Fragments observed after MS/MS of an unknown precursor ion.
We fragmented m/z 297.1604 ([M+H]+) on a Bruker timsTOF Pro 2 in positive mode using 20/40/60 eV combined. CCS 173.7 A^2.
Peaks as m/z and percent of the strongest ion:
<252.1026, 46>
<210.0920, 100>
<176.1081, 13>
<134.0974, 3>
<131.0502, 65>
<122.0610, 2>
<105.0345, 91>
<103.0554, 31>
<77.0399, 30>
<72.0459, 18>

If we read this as [M+H]+, the neutral should be 297.1604 - 1.0073 = 296.1531 Da.
Tolerance 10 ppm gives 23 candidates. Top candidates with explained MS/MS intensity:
C15H21FN2O3 -1.7 ppm, 75%
C18H20N2O2 +2.2 ppm, 100%
C8H18F2N8O2 +3.5 ppm, 69%
C13H21ClN6 +5.1 ppm, 70%
C11H17FN8O +7.4 ppm, 100%
Parsimony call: C18H20N2O2 (+2.2 ppm, RDBE 10) beats C11H17FN8O, which covers the fragments equally but needs more heteroatom kinds.
Interpreting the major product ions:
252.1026 C16H14NO2+, loss of dimethylamine or ethylamine (C2H7N)
210.0920 C14H12NO+, loss of C4H9NO
176.1081 C11H14NO+, loss of C7H7NO
131.0502 C9H7O+, loss of C9H14N2O
105.0345 C7H5O+, loss of C11H16N2O; benzoyl
103.0554 C8H7+, loss of C10H14N2O2
77.0399 C6H5+, loss of C12H16N2O2; phenyl
72.0459 C3H6NO+, loss of C15H15NO
Q: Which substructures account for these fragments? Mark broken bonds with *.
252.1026 *C(=O)CC(NC(=O)c1ccccc1)c1ccccc1
210.0920 *C(NC(=O)c1ccccc1)c1ccccc1
176.1081 *C(CC(=O)N(C)C)c1ccccc1
131.0502 *C(=O)CC(*)c1ccccc1
Best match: CN(C)C(=O)CC(NC(=O)c1ccccc1)c1ccccc1 [C18H20N2O2]
